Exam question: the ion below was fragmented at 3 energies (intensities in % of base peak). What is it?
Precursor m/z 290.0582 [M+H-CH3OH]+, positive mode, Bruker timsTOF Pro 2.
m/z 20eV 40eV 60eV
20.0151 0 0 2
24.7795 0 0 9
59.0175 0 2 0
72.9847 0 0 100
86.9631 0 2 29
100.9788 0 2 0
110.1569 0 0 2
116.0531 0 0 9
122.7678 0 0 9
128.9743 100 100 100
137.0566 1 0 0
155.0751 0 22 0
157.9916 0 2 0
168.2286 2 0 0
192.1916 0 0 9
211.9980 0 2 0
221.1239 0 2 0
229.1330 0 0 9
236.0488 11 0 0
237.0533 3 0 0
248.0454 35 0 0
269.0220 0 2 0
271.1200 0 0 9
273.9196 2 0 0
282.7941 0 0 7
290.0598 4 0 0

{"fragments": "236.0488 C12H11ClNO2+; 155.0751 C11H9N+; 128.9743 C5H2ClO2+; 72.9847 C3H2Cl+", "formula": "C16H16ClNO4", "name": "methyl 3-[1-(2-chlorofuran-3-yl)-N-(2-methylphenyl)formamido]propanoate", "smiles": "COC(=O)CCN(C(=O)c1ccoc1Cl)c1ccccc1C"}
